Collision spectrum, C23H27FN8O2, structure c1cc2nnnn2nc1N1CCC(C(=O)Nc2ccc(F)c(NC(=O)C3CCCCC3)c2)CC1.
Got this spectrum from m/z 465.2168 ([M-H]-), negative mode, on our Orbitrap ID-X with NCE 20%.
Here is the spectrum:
[215.1181,4], [229.0832,11] = C10H9N6O-, [235.1244,7], [362.1871,33], [382.1935,8], [389.1971,8], [445.2088,4] = C23H25N8O2-, [465.2170,100] = C23H26FN8O2-
